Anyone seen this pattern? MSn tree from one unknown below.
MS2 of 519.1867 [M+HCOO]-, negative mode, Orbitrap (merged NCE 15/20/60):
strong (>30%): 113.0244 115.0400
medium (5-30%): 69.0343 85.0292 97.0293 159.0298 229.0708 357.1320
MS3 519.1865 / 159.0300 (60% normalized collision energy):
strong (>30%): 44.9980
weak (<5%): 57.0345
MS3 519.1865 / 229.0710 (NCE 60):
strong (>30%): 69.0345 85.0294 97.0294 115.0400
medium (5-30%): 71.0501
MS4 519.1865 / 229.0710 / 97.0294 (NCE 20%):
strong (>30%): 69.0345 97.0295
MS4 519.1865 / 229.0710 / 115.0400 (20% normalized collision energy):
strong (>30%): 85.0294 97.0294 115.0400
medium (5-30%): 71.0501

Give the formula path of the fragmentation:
C26H31O11-, minus C20H24O6 gives C6H7O5-
C26H31O11-, minus C16H18O5 gives C10H13O6-, minus C5H8O4 gives C5H5O2-
C26H31O11-, minus C16H18O5 gives C10H13O6-, minus C5H6O3 gives C5H7O3-
formula	C25H30O9
class	Terpene lactones
np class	Terpenoids > Sesquiterpenoids > Guaiane sesquiterpenoids
smiles	C=C1CC(OC(=O)C(=CCO)COC(=O)C(C)=CCO)C2C(=C)C(=O)OC2C2C(C)C(=O)CC12
reported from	Perityle vaseyi, Perityle emoryi
